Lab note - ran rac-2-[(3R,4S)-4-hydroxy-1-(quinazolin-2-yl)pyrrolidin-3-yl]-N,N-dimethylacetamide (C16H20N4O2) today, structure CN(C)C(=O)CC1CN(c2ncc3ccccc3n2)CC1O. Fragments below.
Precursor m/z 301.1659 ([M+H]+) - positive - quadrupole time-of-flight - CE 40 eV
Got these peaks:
112.0763 4 C6H10NO+
129.0454 10 C8H5N2+
138.0920 4 C8H12NO+
158.0717 5 C9H8N3+
169.0764 5 C11H9N2+
196.0874 100 C12H10N3+
210.1031 48 C13H12N3+
238.0980 10 C14H12N3O+
CCS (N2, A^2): 169.6
